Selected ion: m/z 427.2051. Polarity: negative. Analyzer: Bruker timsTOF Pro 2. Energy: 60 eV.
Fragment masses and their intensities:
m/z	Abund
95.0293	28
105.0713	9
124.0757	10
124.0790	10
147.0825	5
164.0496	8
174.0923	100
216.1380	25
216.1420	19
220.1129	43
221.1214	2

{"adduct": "[M+HCOO]-", "neutral_mass": "382.2057", "formula": "C23H27FN2O2", "rdbe": "11", "name": "1-(3,5-dimethylbenzoyl)-N-[1-(3-fluorophenyl)ethyl]piperidine-3-carboxamide", "smiles": "Cc1cc(C)cc(C(=O)N2CCCC(C(=O)NC(C)c3cccc(F)c3)C2)c1"}
